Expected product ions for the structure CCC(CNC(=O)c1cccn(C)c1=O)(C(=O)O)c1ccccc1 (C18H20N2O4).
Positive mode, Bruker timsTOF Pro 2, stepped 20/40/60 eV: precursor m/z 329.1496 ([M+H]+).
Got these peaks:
strong, over 30%	136.040
medium, 5 to 30%	153.066, 165.066, 283.144, 311.139
weak, up to 5%	78.034, 108.045, 265.134
